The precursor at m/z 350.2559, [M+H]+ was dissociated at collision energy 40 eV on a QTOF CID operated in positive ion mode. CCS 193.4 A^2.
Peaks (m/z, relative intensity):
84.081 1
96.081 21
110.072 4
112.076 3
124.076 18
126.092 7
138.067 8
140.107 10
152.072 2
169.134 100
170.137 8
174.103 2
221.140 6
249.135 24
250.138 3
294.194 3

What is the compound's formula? C18H31N5O2
Inferred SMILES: Cc1cc(NC(=O)CN2CCC(C(=O)N(C)C)CC2)n(C(C)(C)C)n1
Identify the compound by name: 1-{[(1-tert-butyl-3-methyl-1H-pyrazol-5-yl)carbamoyl]methyl}-N,N-dimethylpiperidine-4-carboxamide
